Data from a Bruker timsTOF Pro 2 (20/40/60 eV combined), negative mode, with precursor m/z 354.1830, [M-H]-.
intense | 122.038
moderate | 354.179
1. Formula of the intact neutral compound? C20H25N3O3
2. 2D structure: COc1cc(OC)cc(C(=O)Nc2cnc(N3CCCCC3)c(C)c2)c1
